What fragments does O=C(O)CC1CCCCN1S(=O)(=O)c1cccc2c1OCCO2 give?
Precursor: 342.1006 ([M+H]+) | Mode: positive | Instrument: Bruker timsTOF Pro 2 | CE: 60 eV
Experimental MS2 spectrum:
TALL: 107.0133 [C6H3O2+]. MEDIUM: 79.0184 [C5H3O+]	84.0812 [C5H10N+]	135.0445 [C8H7O2+]. SHORT: 77.0390 [C6H5+]	79.0548 [C6H7+].
